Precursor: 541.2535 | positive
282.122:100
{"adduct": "[2M+Na]+", "formula": "C14H17N3O2", "fragments": "282.122 C14H17N3NaO2+", "instrument": "Bruker timsTOF Pro 2", "collision_energy": "stepped 20/40/60 eV", "ccs": "238.6"}
